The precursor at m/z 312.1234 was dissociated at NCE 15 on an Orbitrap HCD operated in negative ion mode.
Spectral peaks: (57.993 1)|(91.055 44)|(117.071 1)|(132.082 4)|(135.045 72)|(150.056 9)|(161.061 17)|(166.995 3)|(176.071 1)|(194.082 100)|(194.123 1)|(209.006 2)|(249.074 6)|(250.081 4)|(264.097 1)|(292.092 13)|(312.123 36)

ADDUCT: [M-H]-
FORMULA: C18H19NO4
RDBE: 10
CLASS: Phenylpropanoic acids
GROUPS: carboxylic acid, amide, benzene ring
SMILES: c1cccc(CC(=O)N(O)CC(Cc2ccccc2)C(=O)O)c1
NAME: CPA inhibitor
